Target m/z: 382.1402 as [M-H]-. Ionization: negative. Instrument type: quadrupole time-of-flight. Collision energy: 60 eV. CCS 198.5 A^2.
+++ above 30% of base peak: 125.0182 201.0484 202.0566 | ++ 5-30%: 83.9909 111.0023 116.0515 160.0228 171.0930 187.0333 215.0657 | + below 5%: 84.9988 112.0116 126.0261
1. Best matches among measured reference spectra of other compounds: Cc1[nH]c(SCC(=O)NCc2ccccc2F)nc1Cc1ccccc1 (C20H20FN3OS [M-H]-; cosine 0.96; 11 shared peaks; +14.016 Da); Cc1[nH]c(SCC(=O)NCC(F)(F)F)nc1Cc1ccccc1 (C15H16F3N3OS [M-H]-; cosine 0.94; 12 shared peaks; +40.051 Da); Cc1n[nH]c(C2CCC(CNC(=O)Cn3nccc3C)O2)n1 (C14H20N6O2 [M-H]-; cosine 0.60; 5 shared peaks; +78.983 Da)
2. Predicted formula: C21H22FN3OS
3. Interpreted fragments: 202.0566 C11H10N2S-, 201.0484 C11H9N2S-, 125.0182 C5H5N2S-
4. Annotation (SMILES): Cc1[nH]c(SCC(=O)NCCc2ccccc2F)nc1Cc1ccccc1
